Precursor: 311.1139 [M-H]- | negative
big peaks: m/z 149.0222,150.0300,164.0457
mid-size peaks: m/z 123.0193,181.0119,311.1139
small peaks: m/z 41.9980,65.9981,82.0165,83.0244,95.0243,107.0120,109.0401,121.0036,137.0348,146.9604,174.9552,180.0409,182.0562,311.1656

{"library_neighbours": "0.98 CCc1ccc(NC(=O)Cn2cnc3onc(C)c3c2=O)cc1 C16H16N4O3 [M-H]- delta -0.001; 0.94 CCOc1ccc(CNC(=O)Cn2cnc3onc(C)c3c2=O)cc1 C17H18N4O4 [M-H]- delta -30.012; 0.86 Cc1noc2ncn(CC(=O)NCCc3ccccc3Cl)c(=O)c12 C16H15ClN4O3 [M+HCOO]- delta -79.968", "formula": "C16H16N4O3", "diagnostic_ions": "41.9980 = cyanate", "smiles": "n1cn(CC(=O)Nc2c(C)cccc2C)c(=O)c2c(C)noc12", "name": "N-(2,6-DIMETHYLPHENYL)-2-{3-METHYL-4-OXO-4H,5H-[1,2]OXAZOLO[5,4-D]PYRIMIDIN-5-YL}ACETAMIDE", "instrument": "Orbitrap ID-X", "collision_energy": "NCE 30"}
